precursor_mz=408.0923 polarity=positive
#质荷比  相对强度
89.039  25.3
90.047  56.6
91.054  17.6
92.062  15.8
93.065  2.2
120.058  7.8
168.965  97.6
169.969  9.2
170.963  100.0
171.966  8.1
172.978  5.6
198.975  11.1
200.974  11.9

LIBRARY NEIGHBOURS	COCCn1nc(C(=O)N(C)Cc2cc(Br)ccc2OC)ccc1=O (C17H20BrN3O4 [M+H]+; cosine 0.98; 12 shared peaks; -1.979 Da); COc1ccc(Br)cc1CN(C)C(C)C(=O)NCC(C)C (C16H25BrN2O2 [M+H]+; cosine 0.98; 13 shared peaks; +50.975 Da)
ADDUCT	[M+H]+
FORMULA	C18H22BrN3O3
GROUPS	amide; methoxy; benzene ring; aryl bromide
SMILES	c1cc(OC)c(CN(C)C(=O)c2ccc(=O)n(CCCC)n2)cc1Br
NAME	N-[(5-bromo-2-methoxyphenyl)methyl]-1-butyl-N-methyl-6-oxo-1,6-dihydropyridazine-3-carboxamide
INSTRUMENT	Bruker timsTOF Pro 2
COLLISION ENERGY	60 eV
CCS	183.9
